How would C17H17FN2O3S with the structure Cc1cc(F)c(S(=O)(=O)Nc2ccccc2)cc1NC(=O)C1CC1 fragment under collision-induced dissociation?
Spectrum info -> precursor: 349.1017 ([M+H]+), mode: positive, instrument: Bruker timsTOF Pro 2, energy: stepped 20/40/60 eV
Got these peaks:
Abundant (30-100%): 93.0577
Less abundant (5-30%): 192.0826 109.0523 108.0448 92.0497
Low abundance (0-5%): 285.1402 349.1018 256.0445 66.0463
